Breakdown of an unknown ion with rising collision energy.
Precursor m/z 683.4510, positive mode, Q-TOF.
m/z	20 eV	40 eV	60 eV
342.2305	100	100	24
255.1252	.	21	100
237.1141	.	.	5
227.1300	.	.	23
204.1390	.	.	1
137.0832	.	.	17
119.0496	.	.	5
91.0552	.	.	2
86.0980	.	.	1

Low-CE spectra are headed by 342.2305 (C19H28N5O+); high-CE spectra are headed by 255.1252 (C14H15N4O+).
adduct	[2M+H]+
fragments	342.2305 C19H28N5O+, 255.1252 C14H15N4O+, 227.1300 C13H15N4+, 137.0832 C6H9N4+
formula	C19H27N5O
smiles	CCN(Cc1ccc(C(=O)N2CCC(c3nnc[nH]3)C2)cc1)C(C)C
